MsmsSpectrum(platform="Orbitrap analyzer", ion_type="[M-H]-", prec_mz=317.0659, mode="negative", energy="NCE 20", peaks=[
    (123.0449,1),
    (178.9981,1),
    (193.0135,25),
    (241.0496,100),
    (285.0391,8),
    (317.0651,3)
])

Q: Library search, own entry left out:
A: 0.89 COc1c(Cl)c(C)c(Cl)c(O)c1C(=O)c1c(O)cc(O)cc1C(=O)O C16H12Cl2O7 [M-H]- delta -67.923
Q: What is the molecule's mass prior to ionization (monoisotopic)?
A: 318.0740
Q: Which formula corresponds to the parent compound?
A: C16H14O7
Q: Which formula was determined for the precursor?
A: C16H13O7-
Q: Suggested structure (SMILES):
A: COC(=O)c1cc(O)cc(O)c1C(=O)c1c(O)cc(C)cc1O
Q: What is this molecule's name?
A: methyl 2-(2,6-dihydroxy-4-methylbenzoyl)-3,5-dihydroxybenzoate
Q: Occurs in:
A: Aspergillus wentii
